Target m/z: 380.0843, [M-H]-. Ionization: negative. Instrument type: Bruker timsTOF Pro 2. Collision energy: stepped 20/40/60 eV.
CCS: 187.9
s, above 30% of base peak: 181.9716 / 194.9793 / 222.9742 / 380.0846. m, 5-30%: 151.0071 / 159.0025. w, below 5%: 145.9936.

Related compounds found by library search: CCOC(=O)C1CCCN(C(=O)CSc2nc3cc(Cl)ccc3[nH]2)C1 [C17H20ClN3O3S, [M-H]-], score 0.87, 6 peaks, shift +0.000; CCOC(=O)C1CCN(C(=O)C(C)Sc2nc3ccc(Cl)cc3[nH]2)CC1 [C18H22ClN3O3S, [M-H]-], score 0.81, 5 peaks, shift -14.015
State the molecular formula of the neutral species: C17H20ClN3O3S
Fragmentation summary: 222.9742 C9H4ClN2OS-; 194.9793 C8H4ClN2S-; 181.9716 C7H3ClN2S-
Any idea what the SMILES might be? CCOC(=O)C1CCN(C(=O)CSc2nc3ccc(Cl)cc3[nH]2)CC1
